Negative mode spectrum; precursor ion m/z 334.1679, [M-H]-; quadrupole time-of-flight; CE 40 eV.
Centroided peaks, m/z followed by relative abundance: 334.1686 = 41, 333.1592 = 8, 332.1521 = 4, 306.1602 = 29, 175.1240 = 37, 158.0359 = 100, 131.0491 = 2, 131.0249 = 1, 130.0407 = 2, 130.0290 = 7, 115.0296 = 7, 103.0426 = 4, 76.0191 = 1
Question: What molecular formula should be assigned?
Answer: C19H21N5O
Question: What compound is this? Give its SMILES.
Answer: CC1CCN(c2ccc(C(=O)Nc3ccc4[nH]ncc4c3)cn2)CC1
